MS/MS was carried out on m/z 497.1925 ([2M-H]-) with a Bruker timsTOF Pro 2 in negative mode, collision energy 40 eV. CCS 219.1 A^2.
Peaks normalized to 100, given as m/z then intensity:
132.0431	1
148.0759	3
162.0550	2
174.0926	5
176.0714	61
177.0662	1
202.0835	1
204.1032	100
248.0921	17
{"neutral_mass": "249.1001", "formula": "C13H15NO4", "fragments": "248.0921 C13H14NO4-; 204.1032 C12H14NO2-; 176.0714 C10H10NO2-; 174.0926 C11H12NO-; 148.0759 C9H10NO-", "smiles": "O=C(NC(C(=O)O)c1ccccc1)C1CCCO1"}
